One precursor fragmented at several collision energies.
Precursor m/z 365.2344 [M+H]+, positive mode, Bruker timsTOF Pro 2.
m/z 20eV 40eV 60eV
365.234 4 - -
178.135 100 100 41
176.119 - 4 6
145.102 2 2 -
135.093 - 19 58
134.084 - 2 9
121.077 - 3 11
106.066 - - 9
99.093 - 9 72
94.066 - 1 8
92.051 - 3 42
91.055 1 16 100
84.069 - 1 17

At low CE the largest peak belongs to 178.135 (C10H16N3+); by high CE, 91.055 (C7H7+) is largest.
Question: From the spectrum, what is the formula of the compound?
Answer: C22H28N4O
Question: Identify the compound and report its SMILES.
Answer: C1CC(C(NC(=O)N2CCN(Cc3ccccn3)CC2)c2ccccc2)C1
